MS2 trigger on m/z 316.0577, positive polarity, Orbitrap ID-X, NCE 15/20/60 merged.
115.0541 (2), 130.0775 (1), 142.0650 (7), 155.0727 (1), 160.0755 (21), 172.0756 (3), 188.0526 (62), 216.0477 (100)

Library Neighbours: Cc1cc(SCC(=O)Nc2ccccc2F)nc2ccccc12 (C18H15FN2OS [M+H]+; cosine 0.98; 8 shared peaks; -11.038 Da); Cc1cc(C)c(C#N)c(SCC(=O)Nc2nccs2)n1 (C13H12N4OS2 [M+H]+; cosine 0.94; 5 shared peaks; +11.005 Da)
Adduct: [M+H]+
Formula: C15H13N3OS2
Fragments: 216.0477 C12H10NOS+, 188.0526 C11H10NS+, 142.0650 C10H8N+
Smiles: Cc1cc(SCC(=O)Nc2nccs2)nc2ccccc12
